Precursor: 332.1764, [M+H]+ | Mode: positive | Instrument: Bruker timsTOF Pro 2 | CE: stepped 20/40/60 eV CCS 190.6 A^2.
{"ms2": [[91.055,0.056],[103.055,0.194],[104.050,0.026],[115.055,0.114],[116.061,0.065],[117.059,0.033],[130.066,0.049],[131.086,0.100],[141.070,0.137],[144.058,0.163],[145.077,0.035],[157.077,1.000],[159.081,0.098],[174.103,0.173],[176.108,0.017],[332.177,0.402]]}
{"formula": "C21H21N3O", "diagnostic_ions": "91.055 = benzyl/tropylium", "smiles": "Cc1ccccc1C1CC1C(=O)NCc1ncc(-c2ccccc2)[nH]1"}
